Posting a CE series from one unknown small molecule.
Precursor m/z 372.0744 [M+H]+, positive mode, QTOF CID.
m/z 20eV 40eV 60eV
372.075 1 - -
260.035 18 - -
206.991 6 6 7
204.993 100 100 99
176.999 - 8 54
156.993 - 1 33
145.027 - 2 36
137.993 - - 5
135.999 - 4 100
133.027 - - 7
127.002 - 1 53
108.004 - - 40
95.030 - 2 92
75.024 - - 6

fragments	260.035 C11H9F3NOS+, 204.993 C8H4F3OS+, 176.999 C7H4F3S+
formula	C14H12F3N5O2S
smiles	c1cc(C(=O)N2CC(n3cc(C(N)=O)nn3)C2)ccc1SC(F)(F)F
